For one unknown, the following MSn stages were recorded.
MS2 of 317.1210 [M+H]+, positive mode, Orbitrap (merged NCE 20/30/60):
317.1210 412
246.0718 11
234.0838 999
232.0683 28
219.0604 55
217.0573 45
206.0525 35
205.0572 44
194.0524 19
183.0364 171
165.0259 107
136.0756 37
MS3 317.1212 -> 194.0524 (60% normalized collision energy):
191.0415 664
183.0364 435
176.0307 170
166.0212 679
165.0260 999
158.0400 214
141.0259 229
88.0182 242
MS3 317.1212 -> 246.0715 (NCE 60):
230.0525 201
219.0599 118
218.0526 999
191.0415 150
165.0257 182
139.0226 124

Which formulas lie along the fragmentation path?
C16H15F2N4O+ -(C7H9NO)-> C9H6F2N3+
{"formula": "C16H14F2N4O", "smiles": "c1(C)cc(C2CCCN2c2cnc3cc(F)c(F)cc3n2)no1"}
